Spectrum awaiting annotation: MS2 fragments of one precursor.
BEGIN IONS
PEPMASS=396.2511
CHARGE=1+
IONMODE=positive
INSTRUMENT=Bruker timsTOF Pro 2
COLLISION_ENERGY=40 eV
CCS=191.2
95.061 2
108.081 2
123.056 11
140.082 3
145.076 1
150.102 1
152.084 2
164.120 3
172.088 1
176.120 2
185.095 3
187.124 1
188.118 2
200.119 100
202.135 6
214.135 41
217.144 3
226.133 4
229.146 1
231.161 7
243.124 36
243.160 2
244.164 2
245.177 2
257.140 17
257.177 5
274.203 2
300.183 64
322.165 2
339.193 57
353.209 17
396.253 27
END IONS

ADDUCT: [M+H]+
FORMULA: C21H29N7O
RDBE: 11
GROUPS: amide; tertiary amine; aniline nitrogen; pyrrolidine; imidazole; pyrimidine
SMILES: CN1CC(c2ccnc(N3CCCC3)n2)C2(C1)CN(C(=O)Cc1cncn1C)C2
